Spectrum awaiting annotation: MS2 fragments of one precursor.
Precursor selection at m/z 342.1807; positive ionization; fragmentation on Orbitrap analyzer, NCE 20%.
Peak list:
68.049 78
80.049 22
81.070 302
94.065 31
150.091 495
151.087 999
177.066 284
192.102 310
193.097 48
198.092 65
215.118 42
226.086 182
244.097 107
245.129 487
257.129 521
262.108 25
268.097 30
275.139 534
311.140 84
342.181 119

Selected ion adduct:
[M+H]+
Which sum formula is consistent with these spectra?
C19H23N3O3
Report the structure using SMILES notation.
CNC(=O)c1cccc(NC(=O)CC2(n3cccc3)CCOCC2)c1
